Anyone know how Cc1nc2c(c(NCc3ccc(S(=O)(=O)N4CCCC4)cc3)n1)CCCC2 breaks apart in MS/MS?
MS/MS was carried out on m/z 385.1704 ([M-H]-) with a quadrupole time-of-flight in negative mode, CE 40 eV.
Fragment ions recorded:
# >30%
154.0089 210.0588 251.1427 315.1061 385.1697
# 5-30%
134.0278 139.9946 224.0747 266.1299 267.1374 314.0972
# <5%
299.0866
